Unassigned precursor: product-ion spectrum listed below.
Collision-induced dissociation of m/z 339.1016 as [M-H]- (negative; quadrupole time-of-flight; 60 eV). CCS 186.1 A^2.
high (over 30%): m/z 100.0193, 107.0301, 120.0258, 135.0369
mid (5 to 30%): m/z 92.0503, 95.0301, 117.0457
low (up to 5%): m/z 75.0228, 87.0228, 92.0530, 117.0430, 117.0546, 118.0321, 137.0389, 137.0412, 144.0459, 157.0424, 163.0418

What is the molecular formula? C16H13FN6O2
Structure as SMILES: NC(=O)c1ccc(NC(=O)Cn2nnc(-c3cccc(F)c3)n2)cc1
